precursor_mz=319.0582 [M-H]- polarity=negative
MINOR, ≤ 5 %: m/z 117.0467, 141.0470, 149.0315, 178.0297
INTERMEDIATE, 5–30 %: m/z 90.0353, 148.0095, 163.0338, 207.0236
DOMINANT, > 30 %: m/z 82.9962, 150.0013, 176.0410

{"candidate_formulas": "C15H16N2O2S2 (+0.5 ppm), C10H8F4N6O2 (+3.1 ppm), C20H13FOS (-5.1 ppm), C9H13ClN6O5 (+5.9 ppm), C7H12F4N6O2S (-7.4 ppm); 91 CHNOPSFCl formulas within 10 ppm", "formula": "C15H16N2O2S2", "fragments": "207.0236 C9H7N2O2S-; 176.0410 C9H8N2S-; 163.0338 C8H7N2S-; 150.0013 C7H4NOS-; 149.0315 C8H7NS-; 148.0095 C7H4N2S-; 82.9962 C4H3S-", "smiles": "c12c(sc(NC(=O)c3cccs3)c1C(=O)NC)CCCC2", "instrument": "Bruker timsTOF Pro 2", "collision_energy": "60 eV", "ccs": "174.1"}
